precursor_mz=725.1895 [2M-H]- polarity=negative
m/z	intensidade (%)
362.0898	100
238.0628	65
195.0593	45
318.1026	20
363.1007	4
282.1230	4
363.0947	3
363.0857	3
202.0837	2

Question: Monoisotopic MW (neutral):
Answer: 363.0986
Question: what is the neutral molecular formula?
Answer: C17H18ClN3O4
Question: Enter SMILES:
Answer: c1(NC(=O)C2(c3ccccc3Cl)CCOCC2)ccn(CC(=O)O)n1
Question: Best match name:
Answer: 2-{3-[4-(2-chlorophenyl)oxane-4-amido]-1H-pyrazol-1-yl}acetic acid
Question: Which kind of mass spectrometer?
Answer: Bruker timsTOF Pro 2
Question: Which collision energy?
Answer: 60 eV
Question: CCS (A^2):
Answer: 248.9
